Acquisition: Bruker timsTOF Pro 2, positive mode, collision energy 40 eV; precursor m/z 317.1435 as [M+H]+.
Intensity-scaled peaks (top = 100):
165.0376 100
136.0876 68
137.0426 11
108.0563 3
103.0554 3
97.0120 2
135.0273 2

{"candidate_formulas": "C16H20N4OS (+1.4 ppm), C12H25FO6S (+2.0 ppm), C13H21FN4O2S (-2.2 ppm); 42 CHNOPSFCl formulas within 10 ppm", "formula": "C16H20N4OS", "smiles": "O=C(NCCc1nnc2n1CCC2)c1csc2c1CCCC2"}
